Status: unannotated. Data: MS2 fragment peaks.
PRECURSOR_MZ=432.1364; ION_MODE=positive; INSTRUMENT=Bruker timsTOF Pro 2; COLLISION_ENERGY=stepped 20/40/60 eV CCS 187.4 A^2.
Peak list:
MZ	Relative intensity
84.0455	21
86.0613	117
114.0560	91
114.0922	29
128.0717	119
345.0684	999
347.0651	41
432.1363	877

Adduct [M+H]+ -> M = 432.1364 - 1.0073 = 431.1291 Da
Accurate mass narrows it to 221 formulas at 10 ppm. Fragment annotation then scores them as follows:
C21H19F2N3O5 -0.4 ppm, 27%
C11H17F4N9O5 +0.6 ppm, 27%
C15H21N5O10 +0.7 ppm, 27%
C18H26ClN3O5S +2.2 ppm, 27%
Explained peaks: C18H26ClN3O5S ties C15H21N5O10. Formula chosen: C18H26ClN3O5S (+2.2 ppm, RDBE 7).
Peak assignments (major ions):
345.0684 C14H18ClN2O4S+, loss of morpholine (C4H9NO)
128.0717 C6H10NO2+, loss of C12H17ClN2O3S
114.0560 C5H8NO2+, loss of C13H19ClN2O3S
86.0613 C4H8NO+, loss of C14H19ClN2O4S
The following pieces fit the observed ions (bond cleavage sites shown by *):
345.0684 *CCN(C)C(=O)C1CN(S(=O)(=O)c2ccccc2Cl)CCO1
114.0560 *C(=O)C1CN(*)CCO1
86.0613 *N1CCOCC1
Compound: 4-(2-chlorobenzenesulfonyl)-N-methyl-N-[2-(morpholin-4-yl)ethyl]morpholine-2-carboxamide. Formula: C18H26ClN3O5S. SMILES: CN(CCN1CCOCC1)C(=O)C1CN(S(=O)(=O)c2ccccc2Cl)CCO1.
